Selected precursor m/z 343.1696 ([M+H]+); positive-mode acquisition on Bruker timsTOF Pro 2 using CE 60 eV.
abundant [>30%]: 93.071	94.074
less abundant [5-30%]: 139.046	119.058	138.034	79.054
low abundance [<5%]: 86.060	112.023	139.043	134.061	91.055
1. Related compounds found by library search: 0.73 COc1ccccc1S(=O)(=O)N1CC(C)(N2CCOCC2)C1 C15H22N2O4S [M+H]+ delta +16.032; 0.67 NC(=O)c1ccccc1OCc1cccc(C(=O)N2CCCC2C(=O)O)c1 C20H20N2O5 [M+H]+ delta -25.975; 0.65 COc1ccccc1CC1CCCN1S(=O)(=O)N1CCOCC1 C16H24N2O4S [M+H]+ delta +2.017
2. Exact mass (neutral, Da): 342.1613
3. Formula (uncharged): C16H26N2O4S
4. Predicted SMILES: NC(=O)C1CN(S(=O)(=O)CC2C3CC4CC(C3)CC2C4)CCO1
